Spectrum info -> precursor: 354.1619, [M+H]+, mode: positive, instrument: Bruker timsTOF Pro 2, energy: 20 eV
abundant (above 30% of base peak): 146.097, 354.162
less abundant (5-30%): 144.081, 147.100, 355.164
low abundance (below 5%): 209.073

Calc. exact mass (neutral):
353.1540
Which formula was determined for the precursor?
C20H21FN3O2+
Formula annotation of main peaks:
146.097 C10H12N+, 144.081 C10H10N+
Composition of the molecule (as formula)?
C20H20FN3O2
Double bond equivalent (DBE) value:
12
Compound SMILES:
CN1Cc2ccccc2C(NC(=O)c2cc3c(cc2F)NC(=O)CC3)C1
What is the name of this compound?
7-fluoro-N-(2-methyl-1,2,3,4-tetrahydroisoquinolin-4-yl)-2-oxo-1,2,3,4-tetrahydroquinoline-6-carboxamide
